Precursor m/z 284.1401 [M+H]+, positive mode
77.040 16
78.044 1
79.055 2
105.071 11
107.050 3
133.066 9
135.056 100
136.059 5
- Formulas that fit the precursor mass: C16H17N3O2 (+2.6 ppm), C11H17F4N3O (+7.2 ppm), C11H23FNO4P (-7.2 ppm); 20 CHNOPSFCl formulas within 10 ppm
- Assigned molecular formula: C16H17N3O2
- Which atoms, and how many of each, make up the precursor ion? C16H18N3O2+
- What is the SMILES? O=C(NCC1Cc2ccccc2O1)c1cc(C2CC2)[nH]n1
- MS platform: Bruker timsTOF Pro 2
- CE: 40 eV
- CCS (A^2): 169.4
